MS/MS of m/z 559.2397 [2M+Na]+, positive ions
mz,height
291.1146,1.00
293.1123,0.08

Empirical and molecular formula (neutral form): C13H20N2O2S
Which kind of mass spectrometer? Bruker timsTOF Pro 2
Energy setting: 20/40/60 eV combined
Collision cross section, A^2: 228.0
